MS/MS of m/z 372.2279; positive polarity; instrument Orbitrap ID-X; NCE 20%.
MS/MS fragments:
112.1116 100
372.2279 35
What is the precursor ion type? [M+H]+. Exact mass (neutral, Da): 371.2209. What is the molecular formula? C21H29N3O3. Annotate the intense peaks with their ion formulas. 112.1116 C7H14N+. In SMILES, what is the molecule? c1(C(=O)N2CCN(CC3CCCCN3C)CC2)cc2cccc(OC)c2o1.
